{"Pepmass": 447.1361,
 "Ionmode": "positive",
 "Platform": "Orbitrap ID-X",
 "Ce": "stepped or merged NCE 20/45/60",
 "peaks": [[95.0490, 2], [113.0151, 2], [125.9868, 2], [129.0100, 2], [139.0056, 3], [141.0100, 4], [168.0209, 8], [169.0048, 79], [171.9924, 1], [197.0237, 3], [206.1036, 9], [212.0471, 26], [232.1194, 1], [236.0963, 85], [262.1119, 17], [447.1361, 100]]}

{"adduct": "[M+H]+", "neutral_mass": "446.1292", "precursor_ion": "C20H24ClN6O2S+", "fragments": "262.1119 C12H16N5S+, 236.0963 C10H14N5S+, 212.0471 C10H11ClNO2+, 169.0048 C8H6ClO2+, 168.0209 C8H7ClNO+, 141.0100 C7H6ClO+", "formula": "C20H23ClN6O2S", "rdbe": "12", "groups": "amide; methoxy; aniline nitrogen; thioether; benzene ring; pyrrolidine; pyrazole", "smiles": "COc1ccc(Cl)cc1C(=O)NCCn1ncc2c(N3CCCC3)nc(SC)nc21"}
